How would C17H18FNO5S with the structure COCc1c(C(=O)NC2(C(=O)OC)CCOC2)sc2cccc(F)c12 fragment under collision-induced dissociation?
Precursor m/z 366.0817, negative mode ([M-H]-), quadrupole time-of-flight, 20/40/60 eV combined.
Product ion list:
productMz = np.array([195.028,195.033,366.079,165.019,157.011,119.037])
intensity = np.array([100,22,21,17,2,2])
Collision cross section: 182.1
